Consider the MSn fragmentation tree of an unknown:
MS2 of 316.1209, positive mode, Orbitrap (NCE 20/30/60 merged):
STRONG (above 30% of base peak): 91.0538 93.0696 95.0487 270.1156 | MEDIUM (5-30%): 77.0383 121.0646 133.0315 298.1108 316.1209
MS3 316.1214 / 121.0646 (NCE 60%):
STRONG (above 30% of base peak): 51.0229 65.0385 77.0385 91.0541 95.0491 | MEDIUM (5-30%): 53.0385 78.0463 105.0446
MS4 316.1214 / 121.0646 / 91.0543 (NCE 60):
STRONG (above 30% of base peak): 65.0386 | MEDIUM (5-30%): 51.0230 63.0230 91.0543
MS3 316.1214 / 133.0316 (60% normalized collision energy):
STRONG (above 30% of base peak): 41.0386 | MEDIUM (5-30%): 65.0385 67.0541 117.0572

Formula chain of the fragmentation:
C14H22NO5S+, minus C6H13NO4S gives C8H9O+, minus CH2O gives C7H7+
C14H22NO5S+, minus C9H13NO3 gives C5H9O2S+
PRECURSOR_TYPE: [M+H]+
Top-ranked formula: C14H21NO5S
Molecular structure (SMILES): C1CS(=O)(=O)CC1CNC(=O)C1(C(=O)O)CC2(CCC2)C1
